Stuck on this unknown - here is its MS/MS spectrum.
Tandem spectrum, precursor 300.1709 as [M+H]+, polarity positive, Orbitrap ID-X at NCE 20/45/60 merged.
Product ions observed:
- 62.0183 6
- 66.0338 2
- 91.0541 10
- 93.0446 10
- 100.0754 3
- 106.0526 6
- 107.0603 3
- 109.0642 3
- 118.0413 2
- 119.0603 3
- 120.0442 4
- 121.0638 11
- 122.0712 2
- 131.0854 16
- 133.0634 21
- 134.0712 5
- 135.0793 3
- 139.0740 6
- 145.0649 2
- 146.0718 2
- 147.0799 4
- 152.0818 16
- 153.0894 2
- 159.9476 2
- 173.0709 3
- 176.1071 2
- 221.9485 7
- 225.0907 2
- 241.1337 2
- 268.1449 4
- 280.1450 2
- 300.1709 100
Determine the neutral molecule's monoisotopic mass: 299.1634. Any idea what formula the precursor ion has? C17H22N3O2+. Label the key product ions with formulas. 152.0818 C7H10N3O+; 133.0634 C7H7N3+; 131.0854 C10H11+. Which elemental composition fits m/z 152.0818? C7H10N3O+. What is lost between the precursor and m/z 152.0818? C10H12O. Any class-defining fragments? 91.0541 = benzyl/tropylium. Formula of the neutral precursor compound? C17H21N3O2. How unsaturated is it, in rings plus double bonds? 9. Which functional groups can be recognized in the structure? methoxy; aniline nitrogen; benzene ring; pyrrolidine; pyrimidine. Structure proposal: COCc1cc(N2CCC(c3ccccc3OC)C2)ncn1.
